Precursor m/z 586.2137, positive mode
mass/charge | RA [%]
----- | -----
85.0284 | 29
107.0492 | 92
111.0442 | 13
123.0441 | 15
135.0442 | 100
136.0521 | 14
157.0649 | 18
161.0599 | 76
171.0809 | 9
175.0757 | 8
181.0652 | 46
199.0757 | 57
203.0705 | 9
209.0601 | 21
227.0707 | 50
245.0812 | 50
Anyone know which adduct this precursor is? [M+NH4]+. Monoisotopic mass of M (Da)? 568.1792. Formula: C26H32O14. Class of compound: Phenylpropanoids and polyketides > Stilbenes > Stilbene glycosides. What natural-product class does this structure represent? Shikimates and Phenylpropanoids / Stilbenoids. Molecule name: Mulberroside A. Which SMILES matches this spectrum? OCC1OC(Oc2cc(O)cc(C=Cc3ccc(OC4OC(CO)C(O)C(O)C4O)cc3O)c2)C(O)C(O)C1O. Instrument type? Orbitrap ID-X. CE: NCE 60.
